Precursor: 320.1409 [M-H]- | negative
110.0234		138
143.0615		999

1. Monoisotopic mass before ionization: 321.1477
2. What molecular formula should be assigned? C19H19N3O2
3. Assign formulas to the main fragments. 143.0615 C9H7N2-; 110.0234 C5H4NO2-
4. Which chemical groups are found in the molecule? amide, benzene ring, pyridine
5. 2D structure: O=C(CNC(=O)C1CC2C=CC1C2)Nc1cccc2cccnc12
6. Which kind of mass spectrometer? Bruker timsTOF Pro 2
7. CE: 60 eV
8. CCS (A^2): 178.7
